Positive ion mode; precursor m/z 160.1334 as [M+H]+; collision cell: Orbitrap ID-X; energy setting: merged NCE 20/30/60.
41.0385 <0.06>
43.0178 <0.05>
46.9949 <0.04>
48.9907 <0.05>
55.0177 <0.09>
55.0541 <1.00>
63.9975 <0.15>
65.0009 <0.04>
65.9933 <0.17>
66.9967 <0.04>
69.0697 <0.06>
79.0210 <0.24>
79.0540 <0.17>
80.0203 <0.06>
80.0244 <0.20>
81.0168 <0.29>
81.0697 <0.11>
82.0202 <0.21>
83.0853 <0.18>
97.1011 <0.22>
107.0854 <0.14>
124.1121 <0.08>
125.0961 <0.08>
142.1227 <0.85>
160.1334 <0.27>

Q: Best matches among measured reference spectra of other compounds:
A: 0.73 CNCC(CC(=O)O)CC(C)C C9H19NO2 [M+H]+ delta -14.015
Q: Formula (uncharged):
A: C8H17NO2
Q: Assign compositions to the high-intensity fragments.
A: 142.1227 C8H16NO+, 97.1011 C7H13+, 55.0541 C4H7+
Q: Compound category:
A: Fatty Acyls / Fatty acids and conjugates
Q: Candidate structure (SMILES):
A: NCCCCCCCC(=O)O
Q: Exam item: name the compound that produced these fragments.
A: 8-Aminooctanoic acid
